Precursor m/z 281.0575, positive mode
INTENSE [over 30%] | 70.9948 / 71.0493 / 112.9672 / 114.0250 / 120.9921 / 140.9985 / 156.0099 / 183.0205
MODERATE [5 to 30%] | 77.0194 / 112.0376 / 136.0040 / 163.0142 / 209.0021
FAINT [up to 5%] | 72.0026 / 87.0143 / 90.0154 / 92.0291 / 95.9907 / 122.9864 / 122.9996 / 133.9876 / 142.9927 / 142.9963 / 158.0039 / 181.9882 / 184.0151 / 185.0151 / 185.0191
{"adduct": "[M+H]+", "neutral_mass": "280.0493", "candidate_formulas": "C14H13ClO4 (0.0 ppm), C13H13O5P (+0.6 ppm), C6H15Cl2FN4O3 (-1.1 ppm), C10H11F3N2O2S (+3.2 ppm), C6H11F3N2O7 (-5.8 ppm); 47 CHNOPSFCl formulas within 10 ppm", "formula": "C10H11F3N2O2S", "precursor_ion": "C10H12F3N2O2S+", "fragments": "183.0205 C5H6F3N2S+, 114.0250 C4H6N2S+, 71.0493 C4H7O+", "smiles": "O1CCCC1C(=O)Nc1nc(C)c(C(F)(F)F)s1", "instrument": "Bruker timsTOF Pro 2", "collision_energy": "60 eV", "ccs": "155.5"}
